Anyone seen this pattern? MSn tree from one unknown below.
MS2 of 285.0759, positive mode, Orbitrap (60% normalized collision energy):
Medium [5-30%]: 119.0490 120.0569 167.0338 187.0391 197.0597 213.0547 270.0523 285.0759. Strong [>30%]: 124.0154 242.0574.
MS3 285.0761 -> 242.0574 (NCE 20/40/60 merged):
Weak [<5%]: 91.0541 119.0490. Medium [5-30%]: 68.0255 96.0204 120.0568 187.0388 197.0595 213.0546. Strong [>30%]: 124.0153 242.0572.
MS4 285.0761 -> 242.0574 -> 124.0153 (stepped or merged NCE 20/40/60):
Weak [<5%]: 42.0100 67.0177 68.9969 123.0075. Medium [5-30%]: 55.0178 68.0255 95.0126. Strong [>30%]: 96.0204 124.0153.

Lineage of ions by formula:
C16H13O5+ -(C2H3O)-> C14H10O4+
What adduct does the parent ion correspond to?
[M+H]+
Formula:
C16H12O5
Which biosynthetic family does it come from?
Shikimates and Phenylpropanoids > Flavonoids
Elucidated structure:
COc1cc(O)c2c(=O)cc(-c3ccc(O)cc3)oc2c1
Any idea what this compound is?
Genkwanin
